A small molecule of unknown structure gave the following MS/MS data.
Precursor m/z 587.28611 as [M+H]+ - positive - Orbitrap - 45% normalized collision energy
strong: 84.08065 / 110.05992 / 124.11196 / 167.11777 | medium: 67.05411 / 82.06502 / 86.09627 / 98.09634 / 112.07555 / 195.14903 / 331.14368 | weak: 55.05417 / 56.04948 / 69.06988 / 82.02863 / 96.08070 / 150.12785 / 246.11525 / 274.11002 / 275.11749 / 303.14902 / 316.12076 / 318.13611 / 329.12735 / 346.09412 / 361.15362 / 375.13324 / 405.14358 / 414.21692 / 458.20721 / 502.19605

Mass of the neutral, [M+H]+ basis: 587.28611 - 1.0073 = 586.2788 Da
Only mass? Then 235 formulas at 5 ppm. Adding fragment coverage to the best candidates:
C24H48FN4O5PS2 +0.1 ppm, 98%
C26H48Cl2N2O8 +0.1 ppm, 97%
C31H40F2N4O3S -0.1 ppm, 99%
C25H39F5N4O6 -0.2 ppm, 97%
C33H38N4O6 -0.5 ppm, 100%
Preferred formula C33H38N4O6 -- -0.5 ppm, RDBE 17, strongest fragment support.
The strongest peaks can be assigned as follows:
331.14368 C21H19N2O2+, loss of C12H20N2O4
195.14903 C11H19N2O+, loss of C22H20N2O5
167.11777 C9H15N2O+, loss of C24H24N2O5
124.11196 C8H14N+, loss of C25H25N3O6
110.05992 C6H8NO+, loss of C27H31N3O5
98.09634 C6H12N+, loss of C27H27N3O6
86.09627 C5H12N+, loss of C28H27N3O6
84.08065 C5H10N+, loss of C28H29N3O6; tetrahydropyridinium (piperidine type)
67.05411 C5H7+, loss of C28H32N4O6
Here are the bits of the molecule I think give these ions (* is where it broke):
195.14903 *C(=O)N1CCC(N2CCCCC2)CC1
110.05992 *C(=O)N1CCC(*)CC1
98.09634 *C(*)N1CCCCC1
86.09627 *N1CCCCC1
Biosynthesis-based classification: Alkaloids / Tryptophan alkaloids / Pyrroloquinoline alkaloids
The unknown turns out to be irinotecan; its formula is C33H38N4O6 and its SMILES is C1(O)(CC)C(=O)OCc2c1cc1n(c2=O)Cc2c-1nc1ccc(OC(=O)N3CCC(N4CCCCC4)CC3)cc1c2CC.
